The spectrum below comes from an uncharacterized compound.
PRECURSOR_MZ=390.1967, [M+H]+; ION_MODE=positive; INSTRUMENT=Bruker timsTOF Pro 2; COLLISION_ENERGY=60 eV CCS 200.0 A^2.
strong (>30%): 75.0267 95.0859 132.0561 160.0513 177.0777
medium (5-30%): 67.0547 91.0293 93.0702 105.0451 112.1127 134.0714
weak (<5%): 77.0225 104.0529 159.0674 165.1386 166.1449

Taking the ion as [M+H]+, the neutral mass is 390.1967 - 1.0073 = 389.1894 Da.
Formula: C19H27N5O2S, +2.3 ppm, RDBE 9 (one of 77 candidates at 10 ppm).
Explained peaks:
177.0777 C8H9N4O+, loss of C11H19NOS
160.0513 C8H6N3O+, loss of C11H22N2OS
132.0561 C7H6N3+, loss of C12H22N2O2S
95.0859 C7H11+, loss of C12H17N5O2S
75.0267 C3H7S+, loss of C16H21N5O2
The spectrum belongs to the C19H27N5O2S compound c1(C(=O)NCC2(NC(=O)C(C)SC)CCCCC2)cnc2c(c1)ncn2C.
